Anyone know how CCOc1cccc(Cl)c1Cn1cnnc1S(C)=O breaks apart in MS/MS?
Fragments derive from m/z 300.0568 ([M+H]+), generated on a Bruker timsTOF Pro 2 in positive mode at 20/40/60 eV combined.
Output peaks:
mass,norm. int.,label
169.042,999,C9H10ClO+
125.016,255,C7H6Cl+
141.011,212,C7H6ClO+
77.039,136,C6H5+
105.070,134,C8H9+
134.073,88,
141.047,84,C8H10Cl+
133.065,73,C9H9O+
89.039,72,C7H5+
99.000,43,C5H4Cl+
79.055,37,
113.016,32,C6H6Cl+
103.055,28,C8H7+
115.054,26,C9H7+
91.055,26,C7H7+
116.063,20,C9H8+
